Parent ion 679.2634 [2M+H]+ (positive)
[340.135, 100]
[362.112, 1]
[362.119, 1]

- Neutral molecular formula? C17H19F2NO4
- Instrument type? Bruker timsTOF Pro 2
- CE: 20 eV
- CCS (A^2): 246.2
